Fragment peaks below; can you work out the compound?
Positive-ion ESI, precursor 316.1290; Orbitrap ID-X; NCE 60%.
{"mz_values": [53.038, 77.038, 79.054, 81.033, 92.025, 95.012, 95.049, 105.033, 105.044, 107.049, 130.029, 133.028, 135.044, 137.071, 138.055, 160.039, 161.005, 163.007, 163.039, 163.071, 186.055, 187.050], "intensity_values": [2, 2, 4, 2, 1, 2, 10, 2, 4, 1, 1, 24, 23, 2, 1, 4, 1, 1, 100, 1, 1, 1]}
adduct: [M+H]+
fragments: 163.039 C9H7O3+; 135.044 C8H7O2+; 133.028 C8H5O2+
formula: C16H17N3O4
groups: ester; amide; methoxy; benzene ring; pyrrolidine
smiles: COC(=O)c1ccccc1C(=O)N1CCCC1c1nc(C)no1
name: methyl 2-[2-(3-methyl-1,2,4-oxadiazol-5-yl)pyrrolidine-1-carbonyl]benzoate
